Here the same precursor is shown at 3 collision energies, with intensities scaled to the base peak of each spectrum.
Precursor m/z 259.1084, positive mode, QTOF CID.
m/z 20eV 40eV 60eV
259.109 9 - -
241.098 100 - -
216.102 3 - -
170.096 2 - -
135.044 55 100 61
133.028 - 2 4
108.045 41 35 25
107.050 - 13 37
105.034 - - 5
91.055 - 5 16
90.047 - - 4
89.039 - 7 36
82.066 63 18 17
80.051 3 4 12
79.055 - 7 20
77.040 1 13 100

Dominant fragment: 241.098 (C14H13N2O2+) at low energy, 77.040 (C6H5+) at high energy.
{"adduct": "[M+H]+", "fragments": "241.098 C14H13N2O2+, 135.044 C8H7O2+, 108.045 C6H6NO+, 107.050 C7H7O+, 91.055 C7H7+, 89.039 C7H5+, 82.066 C5H8N+, 80.051 C5H6N+", "formula": "C14H14N2O3", "smiles": "Cn1cccc1C(=O)NCc1cccc(C(=O)O)c1"}
